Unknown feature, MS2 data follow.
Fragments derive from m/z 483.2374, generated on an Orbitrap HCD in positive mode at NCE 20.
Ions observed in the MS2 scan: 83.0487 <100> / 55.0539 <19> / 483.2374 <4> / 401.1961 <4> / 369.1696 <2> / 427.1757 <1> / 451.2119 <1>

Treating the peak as [M+H-H2O]+ leaves a neutral of 483.2374 + 17.0033 = 500.2407 Da.
117 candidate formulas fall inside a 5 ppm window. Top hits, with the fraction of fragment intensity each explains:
C14H30F6N10O3 +0.1 ppm, 100%
C18H34F2N6O8 +0.1 ppm, 100%
C26H38F2O5S -0.2 ppm, 100%
C22H29FN10O3 -0.2 ppm, 100%
C28H36O8 -0.7 ppm, 100%
Rather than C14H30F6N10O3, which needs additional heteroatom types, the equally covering C28H36O8 is selected (-0.7 ppm, RDBE 11).
Peak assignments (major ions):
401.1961 C23H29O6+, loss of C5H6O
83.0487 C5H7O+, loss of C23H28O6
55.0539 C4H7+, loss of C24H28O7
So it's CC=C(C)C(=O)Oc1c(OC)c(OC)cc2c1-c1c(cc(OC)c(OC)c1OC)CC(C)(O)C(C)C2, which fits C28H36O8.
NPClassifier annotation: Shikimates and Phenylpropanoids > Lignans
Occurrence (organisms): Schisandra chinensis
